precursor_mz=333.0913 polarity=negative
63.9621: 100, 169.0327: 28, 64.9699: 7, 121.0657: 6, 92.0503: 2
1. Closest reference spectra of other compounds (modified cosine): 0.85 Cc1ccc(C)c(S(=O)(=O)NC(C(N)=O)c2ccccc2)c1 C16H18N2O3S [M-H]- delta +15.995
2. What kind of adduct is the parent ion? [M-H]-
3. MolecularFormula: C16H18N2O4S
4. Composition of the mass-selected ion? C16H17N2O4S-
5. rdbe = 9
6. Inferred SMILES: CCc1ccccc1S(=O)(=O)N(CC(=O)O)Cc1cccnc1
7. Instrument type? Orbitrap ID-X
8. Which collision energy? NCE 60%
